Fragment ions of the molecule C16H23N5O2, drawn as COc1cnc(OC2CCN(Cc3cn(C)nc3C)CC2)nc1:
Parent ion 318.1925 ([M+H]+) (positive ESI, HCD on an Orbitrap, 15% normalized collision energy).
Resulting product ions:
tall, 30-100%: 109.0759 [C6H9N2+]
medium, 5-30%: 235.1192, 192.1496 [C11H18N3+], 318.1929 [C16H24N5O2+]
short, 0-5%: 82.0650 [C5H8N+]
